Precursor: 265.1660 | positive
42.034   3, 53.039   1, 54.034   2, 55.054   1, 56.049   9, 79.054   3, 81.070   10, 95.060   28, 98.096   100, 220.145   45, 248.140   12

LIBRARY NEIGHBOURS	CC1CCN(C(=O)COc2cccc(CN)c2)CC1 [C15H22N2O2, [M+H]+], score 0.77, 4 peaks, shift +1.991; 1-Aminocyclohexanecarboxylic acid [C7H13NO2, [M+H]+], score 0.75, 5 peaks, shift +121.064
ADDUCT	[M+H]+
FORMULA	C13H20N4O2
RDBE	6
SMILES	Cn1cc(CC(=O)NC2(C(N)=O)CCCCC2)cn1
INSTRUMENT	Orbitrap ID-X, MSn scans merged into one pseudo-MS2
COLLISION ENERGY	stepped or merged NCE 15/20/40/60
